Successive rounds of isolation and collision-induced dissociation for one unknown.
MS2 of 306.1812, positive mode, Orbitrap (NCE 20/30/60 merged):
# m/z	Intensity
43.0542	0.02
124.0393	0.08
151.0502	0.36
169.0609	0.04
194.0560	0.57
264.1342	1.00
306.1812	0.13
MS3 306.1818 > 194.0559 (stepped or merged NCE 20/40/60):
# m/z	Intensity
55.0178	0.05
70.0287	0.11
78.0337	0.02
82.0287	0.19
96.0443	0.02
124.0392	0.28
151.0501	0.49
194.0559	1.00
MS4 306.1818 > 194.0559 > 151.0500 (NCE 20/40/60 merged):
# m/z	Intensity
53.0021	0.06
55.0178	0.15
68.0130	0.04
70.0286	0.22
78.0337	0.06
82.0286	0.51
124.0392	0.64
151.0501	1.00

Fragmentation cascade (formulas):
C16H24N3O3+ -(C8H16)-> C8H8N3O3+ -(CHNO)-> C7H7N2O2+
Q: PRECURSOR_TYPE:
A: [M+H]+
Q: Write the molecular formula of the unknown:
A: C16H23N3O3
Q: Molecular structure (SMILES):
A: CCCOc1ccnc2c1c(=O)n(CCC(C)C)c(=O)n2C
